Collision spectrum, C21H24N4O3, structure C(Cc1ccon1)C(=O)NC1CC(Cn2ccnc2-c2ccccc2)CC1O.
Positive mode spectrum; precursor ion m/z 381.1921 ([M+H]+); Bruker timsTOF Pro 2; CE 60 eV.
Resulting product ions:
- High (over 30%): 96.046 [C5H6NO+] / 145.077 [C9H9N2+]
- Mid (5 to 30%): 77.040 [C6H5+] / 79.056 [C6H7+] / 96.082 [C6H10N+] / 104.050 [C7H6N+] / 124.040 [C6H6NO2+] / 185.108 [C12H13N2+]
- Low (up to 5%): 80.051 [C5H6N+] / 81.058 [C5H7N+] / 91.055 / 95.061 [C5H7N2+] / 97.066 [C6H9O+] / 118.066 [C8H8N+] / 123.056 [C6H7N2O+]
Ion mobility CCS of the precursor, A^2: 186.1
